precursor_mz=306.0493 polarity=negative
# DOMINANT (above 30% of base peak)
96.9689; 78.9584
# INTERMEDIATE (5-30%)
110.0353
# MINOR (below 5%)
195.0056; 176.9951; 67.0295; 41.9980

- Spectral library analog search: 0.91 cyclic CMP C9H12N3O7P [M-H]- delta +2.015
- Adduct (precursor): [M-H]-
- How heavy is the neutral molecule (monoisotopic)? 307.0569
- Formula: C9H14N3O7P
- Ion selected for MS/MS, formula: C9H13N3O7P-
- Assign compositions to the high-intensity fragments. 78.9584 O3P-, 67.0295 C3H3N2-, 41.9980 CNO-
- Hallmark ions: 78.9584 = metaphosphate; 41.9980 = cyanate
- Predicted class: Pyrimidine nucleotides
- Record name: [(2R,3S,5R)-3-hydroxy-5-(2-hydroxy-4-iminopyrimidin-1-yl)oxolan-2-yl]methyl dihydrogen phosphate
- Structural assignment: C1(n2ccc(N)nc2=O)CC(O)C(COP(=O)(O)O)O1
- Instrument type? Orbitrap ID-X
- Which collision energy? NCE 60%
